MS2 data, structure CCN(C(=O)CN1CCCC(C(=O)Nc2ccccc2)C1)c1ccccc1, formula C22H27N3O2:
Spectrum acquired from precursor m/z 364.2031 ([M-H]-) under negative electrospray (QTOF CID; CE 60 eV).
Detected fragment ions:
Medium | 77.0393 116.0497 120.0785 120.0817 124.0780
Tall | 92.0509 118.0662
Ion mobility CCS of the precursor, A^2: 185.7
